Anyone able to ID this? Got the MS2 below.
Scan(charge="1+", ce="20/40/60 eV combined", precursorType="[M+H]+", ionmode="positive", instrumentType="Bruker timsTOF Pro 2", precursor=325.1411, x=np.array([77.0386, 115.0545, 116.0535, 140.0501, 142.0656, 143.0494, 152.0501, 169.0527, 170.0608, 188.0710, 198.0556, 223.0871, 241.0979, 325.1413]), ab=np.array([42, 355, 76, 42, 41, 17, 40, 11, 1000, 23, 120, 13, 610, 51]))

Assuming [M+H]+, subtracting the adduct gives 325.1411 - 1.0073 = 324.1338 Da for the neutral.
Formula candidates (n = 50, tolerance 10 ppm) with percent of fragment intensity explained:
C8H18ClFN10O +0.2 ppm, 95%
C16H16N6O2 +1.1 ppm, 97%
C13H17FN6O3 -2.4 ppm, 90%
Rather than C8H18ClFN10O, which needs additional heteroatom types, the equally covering C16H16N6O2 is selected (+1.1 ppm, RDBE 12).
Peak-by-peak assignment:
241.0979 C14H13N2O2+, loss of C2H4N4
198.0556 C12H8NO2+, loss of C4H9N5
170.0608 C11H8NO+, loss of C5H9N5O
140.0501 C10H6N+, loss of C6H11N5O2
77.0386 C6H5+, loss of C10H12N6O2; phenyl
Here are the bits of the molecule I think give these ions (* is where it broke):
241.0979 *C(C)NC(=O)c1cc(Oc2ccccc2)ccn1
198.0556 *C(=O)c1cc(Oc2ccccc2)ccn1
170.0608 *c1cc(Oc2ccccc2)ccn1
77.0386 *c1ccccc1
It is N-[1-(1-methyl-1H-1,2,3,4-tetrazol-5-yl)ethyl]-4-phenoxypyridine-2-carboxamide, C16H16N6O2; SMILES string CC(NC(=O)c1cc(Oc2ccccc2)ccn1)c1nnnn1C.
Because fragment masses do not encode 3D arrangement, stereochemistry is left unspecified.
